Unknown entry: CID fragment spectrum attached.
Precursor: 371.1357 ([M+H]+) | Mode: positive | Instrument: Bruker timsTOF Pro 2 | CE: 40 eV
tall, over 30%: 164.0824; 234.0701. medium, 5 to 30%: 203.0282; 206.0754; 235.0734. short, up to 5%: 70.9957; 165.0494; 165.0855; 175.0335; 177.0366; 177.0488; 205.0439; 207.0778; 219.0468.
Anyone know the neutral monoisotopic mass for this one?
370.1275
State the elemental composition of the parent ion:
C16H21F2N4O2S+
Peak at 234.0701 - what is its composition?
C11H12N3OS+
Determine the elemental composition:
C16H20F2N4O2S
SMILES:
Cc1nn(C)c(=O)c(-c2nc(CN3CCOC(C(F)F)C3)cs2)c1C
